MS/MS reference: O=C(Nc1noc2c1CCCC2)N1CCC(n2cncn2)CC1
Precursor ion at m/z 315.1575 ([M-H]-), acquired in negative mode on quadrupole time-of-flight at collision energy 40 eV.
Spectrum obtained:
68.025(67)
110.062(3)
119.061(5)
120.046(9)
122.060(11)
124.087(84)
135.019(26)
135.055(8)
136.064(44)
149.061(2)
150.068(11)
151.097(6)
219.099(100)
219.161(3)
315.158(4)
